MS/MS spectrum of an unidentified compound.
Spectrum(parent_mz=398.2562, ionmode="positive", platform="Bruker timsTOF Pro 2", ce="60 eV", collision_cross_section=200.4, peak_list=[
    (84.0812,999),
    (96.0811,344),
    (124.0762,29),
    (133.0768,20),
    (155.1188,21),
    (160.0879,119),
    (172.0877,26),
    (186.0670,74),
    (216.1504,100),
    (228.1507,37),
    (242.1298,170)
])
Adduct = [M+H]+
Precursor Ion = C22H32N5O2+
Formula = C22H31N5O2
Rdbe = 10
Groups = amide; tertiary amine; benzene ring; piperidine; pyrazole
Smiles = CNC(=O)C1CCCCN1CC(=O)Nc1cc(C(C)(C)C)nn1-c1ccccc1
